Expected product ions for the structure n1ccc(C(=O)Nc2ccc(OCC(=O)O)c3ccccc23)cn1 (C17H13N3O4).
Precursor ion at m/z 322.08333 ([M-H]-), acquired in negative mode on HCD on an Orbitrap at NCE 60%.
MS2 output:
major: 184.04091
moderate: 128.05090 156.04594
minor: 41.99836 79.03016
